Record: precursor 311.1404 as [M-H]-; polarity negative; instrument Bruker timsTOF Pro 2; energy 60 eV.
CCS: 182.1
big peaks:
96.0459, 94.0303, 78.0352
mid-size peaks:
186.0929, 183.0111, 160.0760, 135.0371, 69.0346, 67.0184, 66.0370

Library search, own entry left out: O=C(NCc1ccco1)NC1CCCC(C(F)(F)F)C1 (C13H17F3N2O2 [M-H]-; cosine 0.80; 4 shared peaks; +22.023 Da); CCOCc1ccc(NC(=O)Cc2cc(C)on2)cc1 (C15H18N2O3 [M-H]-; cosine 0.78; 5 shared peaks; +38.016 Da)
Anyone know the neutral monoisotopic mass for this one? 312.1474
Possible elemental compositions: C18H20N2O3 (+0.9 ppm), C13H21ClN6O (+3.7 ppm), C17H25ClO3 (-5.0 ppm), C10H25ClN6OS (-7.1 ppm); 37 CHNOPSFCl formulas within 10 ppm
What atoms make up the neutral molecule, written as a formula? C18H20N2O3
Compound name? 2-[(2,3-dihydro-1H-inden-5-yl)formamido]-N-[(furan-2-yl)methyl]propanamide
Give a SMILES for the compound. CC(NC(=O)c1ccc2c(c1)CCC2)C(=O)NCc1ccco1
